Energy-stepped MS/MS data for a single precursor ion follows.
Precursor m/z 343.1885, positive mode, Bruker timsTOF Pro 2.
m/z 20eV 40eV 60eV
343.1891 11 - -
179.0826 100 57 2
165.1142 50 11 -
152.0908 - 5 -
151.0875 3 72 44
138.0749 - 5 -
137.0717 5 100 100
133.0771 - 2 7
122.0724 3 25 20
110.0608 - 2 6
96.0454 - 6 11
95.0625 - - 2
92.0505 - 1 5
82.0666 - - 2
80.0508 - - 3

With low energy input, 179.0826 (C9H11N2O2+) is the prominent product ion; with high energy input, 137.0717 (C7H9N2O+) is.
adduct	[M+H]+
formula	C17H22N6O2
smiles	Cc1nc(C)c(CCC(=O)N2CCN(c3ncccn3)CC2)c(=O)[nH]1
